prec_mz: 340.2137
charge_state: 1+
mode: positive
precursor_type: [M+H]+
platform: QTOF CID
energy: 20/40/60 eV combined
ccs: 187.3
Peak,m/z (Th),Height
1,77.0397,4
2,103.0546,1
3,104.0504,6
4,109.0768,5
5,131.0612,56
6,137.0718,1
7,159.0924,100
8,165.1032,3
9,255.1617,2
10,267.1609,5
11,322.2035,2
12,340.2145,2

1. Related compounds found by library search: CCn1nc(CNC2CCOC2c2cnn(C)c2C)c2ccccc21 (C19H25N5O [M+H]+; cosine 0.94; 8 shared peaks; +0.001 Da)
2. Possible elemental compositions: C11H27ClFN9 (+0.7 ppm), C19H25N5O (+1.5 ppm), C14H31FN3O3P (-6.7 ppm), C15H31ClFN3O2 (-7.3 ppm), C12H30N5O4P (+8.5 ppm); 22 CHNOPSFCl formulas within 10 ppm
3. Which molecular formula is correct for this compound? C19H25N5O
4. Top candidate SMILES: CCn1nc(CNC2CCOC2c2cn(C)nc2C)c2ccccc21
